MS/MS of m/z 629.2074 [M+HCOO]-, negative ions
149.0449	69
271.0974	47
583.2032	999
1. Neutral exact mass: 584.2105
2. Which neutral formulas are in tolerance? C37H32ClF3O (-0.3 ppm), C28H35ClF2N2O7 (-1.5 ppm), C27H36O14 (-2.2 ppm), C17H36F3N8O7PS (-4.3 ppm); 336 CHNOPSFCl formulas within 5 ppm
3. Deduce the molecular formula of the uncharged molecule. C27H36O14
4. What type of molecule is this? Benzopyrans
5. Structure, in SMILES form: COc1c2c(cc3oc(C)cc(=O)c13)OC(C(C)(C)OC1OC(COC3OCC(O)(CO)C3O)C(O)C(O)C1O)C2
6. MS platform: Orbitrap ID-X
7. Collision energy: NCE 15
